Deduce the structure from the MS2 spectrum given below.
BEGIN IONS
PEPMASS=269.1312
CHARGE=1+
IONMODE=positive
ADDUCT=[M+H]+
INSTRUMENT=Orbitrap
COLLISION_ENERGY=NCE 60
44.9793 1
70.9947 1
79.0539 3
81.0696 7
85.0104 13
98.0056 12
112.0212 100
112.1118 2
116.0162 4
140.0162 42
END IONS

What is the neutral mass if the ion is [M+H]+? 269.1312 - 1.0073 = 268.1239 Da.
10 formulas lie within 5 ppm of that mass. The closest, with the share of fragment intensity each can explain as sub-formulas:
C8H21ClN6S +0.9 ppm, 13%
C13H20N2O2S -2.3 ppm, 100%
C11H14F2N6 -3.3 ppm, 6%
C13H20N2O2S is favoured by the fragmentation data (-2.3 ppm; RDBE 5).
Assign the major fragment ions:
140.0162 C6H6NOS+, loss of C7H15NO
112.0212 C5H6NS+, loss of C8H15NO2
98.0056 C4H4NS+, loss of C9H17NO2
81.0696 C6H9+, loss of C7H12N2O2S
The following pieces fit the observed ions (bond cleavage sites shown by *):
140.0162 *C(=O)CCc1cscn1
112.0212 *CCc1cscn1
98.0056 *Cc1cscn1
81.0696 *CC1(*)CCCC1
Result: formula C13H20N2O2S, SMILES O=C(CCc1cscn1)N(C)CC1(O)CCCC1
